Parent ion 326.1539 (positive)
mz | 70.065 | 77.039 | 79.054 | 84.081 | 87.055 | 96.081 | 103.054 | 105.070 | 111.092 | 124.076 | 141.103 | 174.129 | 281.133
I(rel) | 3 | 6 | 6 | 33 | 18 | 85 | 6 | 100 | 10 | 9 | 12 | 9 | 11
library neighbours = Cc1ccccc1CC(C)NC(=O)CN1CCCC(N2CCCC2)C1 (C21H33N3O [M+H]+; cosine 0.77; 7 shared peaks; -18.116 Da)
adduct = [M+H]+
formula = C15H23N3O3S
groups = amide; tertiary amine; sulfonamide; benzene ring; piperidine
smiles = C1(NS(=O)(=O)CCc2ccccc2)CCN(CC(N)=O)CC1
instrument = Bruker timsTOF Pro 2
collision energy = 40 eV
ccs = 175.7
